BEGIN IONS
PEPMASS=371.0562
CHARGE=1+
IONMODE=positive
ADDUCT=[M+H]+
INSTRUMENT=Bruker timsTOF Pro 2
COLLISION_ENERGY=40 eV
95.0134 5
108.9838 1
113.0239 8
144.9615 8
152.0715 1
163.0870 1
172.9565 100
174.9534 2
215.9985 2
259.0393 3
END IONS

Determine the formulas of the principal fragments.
172.9565 C7H3Cl2O+; 144.9615 C6H3Cl2+; 113.0239 C5H5O3+; 95.0134 C5H3O2+
Annotate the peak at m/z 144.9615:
C6H3Cl2+
Mass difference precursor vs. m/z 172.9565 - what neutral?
C9H14N2O3
Neutral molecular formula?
C16H16Cl2N2O4
Structural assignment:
O=C(c1cccc(Cl)c1Cl)N1CCN(C(=O)C2(C(=O)O)CC2)CC1
